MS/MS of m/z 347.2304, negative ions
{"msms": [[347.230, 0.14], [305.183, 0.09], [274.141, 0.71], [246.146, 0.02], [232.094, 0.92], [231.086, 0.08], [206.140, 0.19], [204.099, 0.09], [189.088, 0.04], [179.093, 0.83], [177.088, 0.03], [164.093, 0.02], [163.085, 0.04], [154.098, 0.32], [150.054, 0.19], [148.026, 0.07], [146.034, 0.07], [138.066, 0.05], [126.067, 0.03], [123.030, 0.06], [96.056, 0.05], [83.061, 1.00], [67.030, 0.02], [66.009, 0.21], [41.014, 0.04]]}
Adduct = [M-H]-
Formula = C16H28N8O
Fragments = 305.183 C13H21N8O-; 274.141 C12H16N7O-; 232.094 C9H10N7O-; 231.086 C9H9N7O-; 206.140 C10H16N5-; 204.099 C8H10N7-; 154.098 C7H12N3O-; 96.056 C4H6N3-
Groups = amide, nitrile
Smiles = CCN(CC)C(=O)CN(C#N)c1nc(NC(C)C)nc(NC(C)C)n1
Name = 2-[[4,6-bis(isopropylamino)-1,3,5-triazin-2-yl](cyano)amino]-N,N-diethylacetamide
Instrument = Orbitrap ID-X
Collision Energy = NCE 45%
